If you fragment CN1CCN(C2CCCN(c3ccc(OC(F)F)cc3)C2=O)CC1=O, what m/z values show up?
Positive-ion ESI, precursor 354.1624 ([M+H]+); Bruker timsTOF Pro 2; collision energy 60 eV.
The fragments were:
strong (>30%): 212.089
medium (5-30%): 139.124 145.089 162.092 170.043 210.073 222.074 253.116
Ion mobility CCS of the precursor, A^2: 187.4
